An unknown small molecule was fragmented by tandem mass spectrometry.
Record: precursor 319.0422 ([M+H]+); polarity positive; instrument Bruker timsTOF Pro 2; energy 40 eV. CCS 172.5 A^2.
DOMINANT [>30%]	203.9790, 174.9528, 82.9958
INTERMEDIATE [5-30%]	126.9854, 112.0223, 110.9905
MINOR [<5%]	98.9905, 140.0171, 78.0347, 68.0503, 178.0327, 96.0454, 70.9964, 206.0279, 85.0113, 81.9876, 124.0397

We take [M+H]+, so the intact neutral weighs 319.0422 - 1.0073 = 318.0349 Da.
Accurate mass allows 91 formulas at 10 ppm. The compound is C11H14N2O5S2 (+1.6 ppm, 6 rings plus double bonds).
Consistent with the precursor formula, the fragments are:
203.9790 C6H6NO3S2+, loss of C5H9NO2
174.9528 C5H3O3S2+, loss of C6H12N2O2
112.0223 C5H6NS+, loss of C6H9NO5S
110.9905 C5H3OS+, loss of C6H12N2O4S
82.9958 C4H3S+, loss of C7H12N2O5S
Confirmed: CNS(=O)(=O)c1csc(C(=O)N2CCC(C(=O)O)C2)c1 (C11H14N2O5S2).
